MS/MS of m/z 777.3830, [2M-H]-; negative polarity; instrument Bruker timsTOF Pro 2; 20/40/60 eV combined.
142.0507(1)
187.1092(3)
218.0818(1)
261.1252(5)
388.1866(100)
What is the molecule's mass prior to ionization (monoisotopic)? 389.1951
Which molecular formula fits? C20H27N3O5
Structure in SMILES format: CN(CC(=O)O)CC1CN(C(=O)C2CC(=O)N(Cc3ccccc3)C2)CCO1
